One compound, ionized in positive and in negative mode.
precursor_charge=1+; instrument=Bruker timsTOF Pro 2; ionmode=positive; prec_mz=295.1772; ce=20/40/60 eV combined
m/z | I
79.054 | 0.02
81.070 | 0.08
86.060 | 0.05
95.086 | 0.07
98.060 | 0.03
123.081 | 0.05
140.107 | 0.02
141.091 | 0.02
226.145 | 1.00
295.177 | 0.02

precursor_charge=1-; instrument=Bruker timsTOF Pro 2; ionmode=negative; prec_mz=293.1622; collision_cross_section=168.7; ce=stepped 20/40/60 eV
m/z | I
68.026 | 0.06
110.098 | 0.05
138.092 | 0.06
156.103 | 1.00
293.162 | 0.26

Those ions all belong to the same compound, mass 294.1699 from 295.1772 as [M+H]+, 294.1695 from 293.1622 as [M-H]-.
1. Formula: C14H22N4O3
2. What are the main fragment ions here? from the [M+H]+ precursor, 226.145 C12H20NO3+; 123.081 C8H11O+; 95.086 C7H11+; 86.060 C4H8NO+; 81.070 C6H9+
3. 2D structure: O=C(O)CCC1CCCCN1C(=O)CCCn1cncn1
